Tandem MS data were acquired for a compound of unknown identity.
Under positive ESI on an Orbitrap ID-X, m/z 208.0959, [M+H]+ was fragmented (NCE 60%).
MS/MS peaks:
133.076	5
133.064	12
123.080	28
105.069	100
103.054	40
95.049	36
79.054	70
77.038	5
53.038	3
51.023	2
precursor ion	C11H14NO3+
fragments	133.064 C9H9O+, 105.069 C8H9+, 103.054 C8H7+, 77.038 C6H5+
neutral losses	C2H5NO2 (glycine) to 133.064
formula	C11H13NO3
smiles	Cc1cc(C)cc(C(=O)NCC(=O)O)c1
name	3,5-dimethylbenzoic acid glycine
